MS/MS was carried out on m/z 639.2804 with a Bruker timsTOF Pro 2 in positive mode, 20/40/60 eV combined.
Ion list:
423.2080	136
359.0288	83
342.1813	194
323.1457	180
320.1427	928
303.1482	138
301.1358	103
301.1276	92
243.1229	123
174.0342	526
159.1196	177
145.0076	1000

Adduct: [2M+H]+
Formula: C16H21N3O2S
Fragments: 320.1427 C16H22N3O2S+, 145.0076 C4H5N2O2S+
Groups: sulfonamide, benzene ring, pyrrolidine, pyrazole
Smiles: Cn1cc(S(=O)(=O)N2CCC(c3ccccc3)C2(C)C)cn1
